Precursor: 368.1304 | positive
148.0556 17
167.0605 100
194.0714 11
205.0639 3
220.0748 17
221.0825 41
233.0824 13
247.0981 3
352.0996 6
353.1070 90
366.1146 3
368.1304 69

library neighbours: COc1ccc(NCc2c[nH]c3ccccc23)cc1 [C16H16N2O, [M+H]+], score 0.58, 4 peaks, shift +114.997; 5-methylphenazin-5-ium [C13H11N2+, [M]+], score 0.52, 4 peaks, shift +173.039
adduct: [M+H]+
formula: C22H14FN5
precursor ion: C22H15FN5+
smiles: Cc1[nH]c2ccc(F)cc2c1-c1nc2c3cccnc3c3ncccc3c2[nH]1
instrument: Orbitrap ID-X
collision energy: NCE 60%
